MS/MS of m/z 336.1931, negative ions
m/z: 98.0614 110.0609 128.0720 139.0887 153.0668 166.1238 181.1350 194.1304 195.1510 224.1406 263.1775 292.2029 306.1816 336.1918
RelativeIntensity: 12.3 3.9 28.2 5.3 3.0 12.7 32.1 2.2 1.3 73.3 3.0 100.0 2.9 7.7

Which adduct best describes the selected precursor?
[M-H]-
Best-fit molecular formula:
C17H27N3O4
Major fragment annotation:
292.2029 C16H26N3O2-; 224.1406 C11H18N3O2-; 181.1350 C10H17N2O-
Structural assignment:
CC1(C(=O)O)CCN(C(=O)C2CCCN(C(=O)N3CCCC3)C2)C1
Name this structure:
3-methyl-1-[1-(pyrrolidine-1-carbonyl)piperidine-3-carbonyl]pyrrolidine-3-carboxylic acid
Instrument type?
Bruker timsTOF Pro 2
CE:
40 eV
CCS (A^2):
191.3
